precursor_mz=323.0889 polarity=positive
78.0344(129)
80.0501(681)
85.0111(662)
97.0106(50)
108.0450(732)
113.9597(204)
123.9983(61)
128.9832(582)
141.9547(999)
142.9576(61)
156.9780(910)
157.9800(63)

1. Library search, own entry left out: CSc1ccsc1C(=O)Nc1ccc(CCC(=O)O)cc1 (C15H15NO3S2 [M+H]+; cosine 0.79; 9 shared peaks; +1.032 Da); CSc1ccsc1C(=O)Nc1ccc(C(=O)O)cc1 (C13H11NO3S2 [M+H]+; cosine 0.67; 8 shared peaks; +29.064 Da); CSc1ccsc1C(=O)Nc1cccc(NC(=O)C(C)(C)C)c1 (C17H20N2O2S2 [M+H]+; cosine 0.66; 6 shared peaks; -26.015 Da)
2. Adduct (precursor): [M+H]+
3. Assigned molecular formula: C15H18N2O2S2
4. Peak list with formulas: 156.9780 C6H5OS2+; 141.9547 C5H2OS2+; 108.0450 C6H6NO+
5. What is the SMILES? CCCOc1ncccc1CNC(=O)c1sccc1SC
6. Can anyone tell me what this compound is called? 3-(methylsulfanyl)-N-[(2-propoxypyridin-3-yl)methyl]thiophene-2-carboxamide
7. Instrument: Bruker timsTOF Pro 2
8. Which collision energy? 60 eV
9. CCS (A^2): 176.4
